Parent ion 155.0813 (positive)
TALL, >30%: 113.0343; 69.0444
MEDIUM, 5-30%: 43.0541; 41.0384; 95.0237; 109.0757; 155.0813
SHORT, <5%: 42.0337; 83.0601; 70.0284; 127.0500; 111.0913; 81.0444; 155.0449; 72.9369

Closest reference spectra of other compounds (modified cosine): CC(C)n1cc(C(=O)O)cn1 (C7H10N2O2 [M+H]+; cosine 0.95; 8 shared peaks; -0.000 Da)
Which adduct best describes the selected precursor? [M+H]+
Which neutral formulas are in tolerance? C7H10N2O2 (-1.3 ppm)
Molecular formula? C7H10N2O2
Which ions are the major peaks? 113.0343 C4H5N2O2+, 109.0757 C6H9N2+, 95.0237 C4H3N2O+, 83.0601 C4H7N2+, 69.0444 C3H5N2+, 43.0541 C3H7+, 41.0384 C3H5+
What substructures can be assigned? carboxylic acid; pyrazole
Structure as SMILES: CCCn1cc(C(=O)O)cn1
MS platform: Orbitrap ID-X
Which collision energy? 30% (normalized)
